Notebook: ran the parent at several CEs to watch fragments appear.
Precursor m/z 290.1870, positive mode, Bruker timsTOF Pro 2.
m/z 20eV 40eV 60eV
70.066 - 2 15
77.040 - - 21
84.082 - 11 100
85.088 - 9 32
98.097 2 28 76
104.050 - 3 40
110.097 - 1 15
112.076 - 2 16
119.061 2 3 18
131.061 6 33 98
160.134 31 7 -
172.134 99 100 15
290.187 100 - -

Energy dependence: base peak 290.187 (C16H24N3O2+) at low CE -> 84.082 (C5H10N+) at high CE.
In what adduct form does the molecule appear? [M+H]+
Fragment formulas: 172.134 C9H18NO2+, 160.134 C8H18NO2+, 131.061 C8H7N2+, 119.061 C7H7N2+, 112.076 C6H10NO+, 110.097 C7H12N+, 98.097 C6H12N+, 84.082 C5H10N+
Based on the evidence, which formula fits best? C16H23N3O2
Best-matching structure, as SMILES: COCC1CN(Cc2nc3ccccc3[nH]2)CC(C)(C)O1
